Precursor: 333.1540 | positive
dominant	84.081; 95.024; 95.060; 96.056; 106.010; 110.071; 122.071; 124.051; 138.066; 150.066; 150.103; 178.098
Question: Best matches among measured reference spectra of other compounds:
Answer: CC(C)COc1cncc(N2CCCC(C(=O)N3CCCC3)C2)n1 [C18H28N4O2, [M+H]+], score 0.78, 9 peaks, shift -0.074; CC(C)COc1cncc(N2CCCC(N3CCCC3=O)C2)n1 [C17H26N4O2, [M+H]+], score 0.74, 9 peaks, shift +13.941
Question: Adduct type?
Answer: [M+H]+
Question: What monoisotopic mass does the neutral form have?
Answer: 332.1460
Question: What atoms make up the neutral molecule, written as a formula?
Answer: C14H19F3N4O2
Question: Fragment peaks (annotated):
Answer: 150.103 C8H12N3+; 150.066 C7H8N3O+; 138.066 C6H8N3O+
Question: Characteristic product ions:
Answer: 84.081 = tetrahydropyridinium (piperidine type)
Question: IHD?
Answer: 6
Question: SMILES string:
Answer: CCOc1cncc(N2CCCC(C(=O)NCC(F)(F)F)C2)n1
Question: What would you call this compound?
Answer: 1-(6-ethoxypyrazin-2-yl)-N-(2,2,2-trifluoroethyl)piperidine-3-carboxamide
Question: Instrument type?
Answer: Bruker timsTOF Pro 2
Question: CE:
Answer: 60 eV
Question: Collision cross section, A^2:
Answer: 172.1
